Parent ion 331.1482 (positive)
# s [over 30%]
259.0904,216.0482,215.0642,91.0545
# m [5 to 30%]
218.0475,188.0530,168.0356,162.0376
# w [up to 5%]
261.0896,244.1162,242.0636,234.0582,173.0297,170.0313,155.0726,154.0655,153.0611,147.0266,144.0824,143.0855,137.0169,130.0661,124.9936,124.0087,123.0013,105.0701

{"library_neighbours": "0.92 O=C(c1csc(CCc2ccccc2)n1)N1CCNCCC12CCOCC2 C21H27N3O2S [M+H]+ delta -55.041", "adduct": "[M+H]+", "candidate_formulas": "C14H25ClF2O4 (-0.1 ppm), C18H22N2O2S (+2.2 ppm), C23H19FO (-3.2 ppm), C15H20F2N2O4 (+5.5 ppm); 59 CHNOPSFCl formulas within 10 ppm", "formula": "C18H22N2O2S", "fragments": "259.0904 C14H15N2OS+; 216.0482 C12H10NOS+; 215.0642 C12H11N2S+; 188.0530 C11H10NS+; 168.0356 C7H8N2OS+; 137.0169 C6H5N2S+; 124.9936 C5H3NOS+; 91.0545 C7H7+", "diagnostic_ions": "91.0545 = benzyl/tropylium", "smiles": "CC1(C)COCCN1C(=O)c1csc(CCc2ccccc2)n1", "instrument": "Bruker timsTOF Pro 2", "collision_energy": "40 eV", "ccs": "176.4"}
